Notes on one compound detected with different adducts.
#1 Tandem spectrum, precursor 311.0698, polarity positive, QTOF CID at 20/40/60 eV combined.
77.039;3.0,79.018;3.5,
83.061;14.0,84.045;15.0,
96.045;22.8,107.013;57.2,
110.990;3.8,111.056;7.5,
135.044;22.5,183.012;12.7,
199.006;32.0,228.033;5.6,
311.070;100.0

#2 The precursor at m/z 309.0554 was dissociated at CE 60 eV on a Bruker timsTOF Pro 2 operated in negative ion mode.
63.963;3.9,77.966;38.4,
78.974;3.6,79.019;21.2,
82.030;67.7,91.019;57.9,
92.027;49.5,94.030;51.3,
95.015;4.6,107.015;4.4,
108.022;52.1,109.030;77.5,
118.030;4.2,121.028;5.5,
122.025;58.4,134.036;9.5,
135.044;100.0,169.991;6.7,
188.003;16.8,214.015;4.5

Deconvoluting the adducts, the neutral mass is 310.0625 from 311.0698 as [M+H]+, 310.0627 from 309.0554 as [M-H]-.
Q: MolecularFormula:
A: C13H14N2O5S
Q: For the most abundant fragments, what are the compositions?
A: from the [M-H]- precursor, 135.044 C8H7O2-, 109.030 C6H5O2-, 108.022 C6H4O2-, 91.019 C6H3O-, 82.030 C4H4NO-
Q: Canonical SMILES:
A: O1CCOc2c1cccc2S(=O)(=O)NCc1ocnc1C
